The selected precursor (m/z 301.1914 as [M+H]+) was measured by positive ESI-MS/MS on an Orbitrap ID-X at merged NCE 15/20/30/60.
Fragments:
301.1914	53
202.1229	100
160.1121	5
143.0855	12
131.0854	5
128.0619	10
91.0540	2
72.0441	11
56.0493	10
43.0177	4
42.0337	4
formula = C18H24N2O2
smiles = CC(=O)N1CCC(C(=O)NC2CCC2)(c2ccccc2)CC1
